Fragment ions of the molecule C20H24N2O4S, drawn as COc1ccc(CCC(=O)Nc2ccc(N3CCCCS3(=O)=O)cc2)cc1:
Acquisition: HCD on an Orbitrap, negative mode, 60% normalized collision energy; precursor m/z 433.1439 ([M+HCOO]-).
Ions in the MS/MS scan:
          mz    Intensity
=========================
     44.9979           47
     63.9622          100
     64.9700           21
    119.0506            2
    132.0691            2
    147.0928            2
    160.1007            3
    295.1465            7
    321.1622            5
    323.1776            4
